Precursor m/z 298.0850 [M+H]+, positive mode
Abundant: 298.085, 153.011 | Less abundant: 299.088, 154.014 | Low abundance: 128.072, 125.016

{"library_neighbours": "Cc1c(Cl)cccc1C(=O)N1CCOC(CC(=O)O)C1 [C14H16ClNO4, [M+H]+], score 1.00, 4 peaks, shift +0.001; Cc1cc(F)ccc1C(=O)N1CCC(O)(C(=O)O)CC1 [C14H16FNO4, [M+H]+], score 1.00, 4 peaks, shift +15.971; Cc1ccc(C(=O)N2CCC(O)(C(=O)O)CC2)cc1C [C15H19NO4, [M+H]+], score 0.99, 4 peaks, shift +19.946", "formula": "C14H16ClNO4", "precursor_ion": "C14H17ClNO4+", "smiles": "Cc1cccc(C(=O)N2CCC(O)(C(=O)O)CC2)c1Cl", "instrument": "Bruker timsTOF Pro 2", "collision_energy": "20 eV", "ccs": "163.3"}
